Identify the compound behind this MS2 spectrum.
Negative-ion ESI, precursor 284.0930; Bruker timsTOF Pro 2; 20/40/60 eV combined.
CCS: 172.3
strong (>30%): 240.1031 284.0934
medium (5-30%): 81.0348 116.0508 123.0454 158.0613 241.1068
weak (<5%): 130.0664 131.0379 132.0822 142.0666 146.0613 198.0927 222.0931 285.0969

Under [M-H]-, neutral M equals 284.0930 + 1.0073 = 285.1003 Da.
Even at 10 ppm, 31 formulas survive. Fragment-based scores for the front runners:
C16H15NO4 +0.6 ppm, 95%
C9H15N7O2S -1.8 ppm, 95%
C10H16N5O3P +4.2 ppm, 95%
C9H12FN7O3 +6.0 ppm, 95%
Tied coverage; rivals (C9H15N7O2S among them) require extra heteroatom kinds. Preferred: C16H15NO4, +0.6 ppm, RDBE 10.
Annotated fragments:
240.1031 C15H14NO2-, loss of carbon dioxide (CO2)
158.0613 C10H8NO-, loss of C6H6O3
130.0664 C9H8N-, loss of C7H6O4
123.0454 C7H7O2-, loss of C9H7NO2
116.0508 C8H6N-, loss of C8H8O4
81.0348 C5H5O-, loss of C11H9NO3
Fragmentation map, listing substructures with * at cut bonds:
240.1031 *CC1CN(C(=O)c2ccc(C)o2)c2ccccc21
130.0664 *CC1CN(*)c2ccccc21
116.0508 *C1CN(*)c2ccccc21
81.0348 *c1ccc(C)o1
Which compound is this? 2-[1-(5-methylfuran-2-carbonyl)-2,3-dihydro-1H-indol-3-yl]acetic acid, C16H15NO4, SMILES Cc1ccc(C(=O)N2CC(CC(=O)O)c3ccccc32)o1.
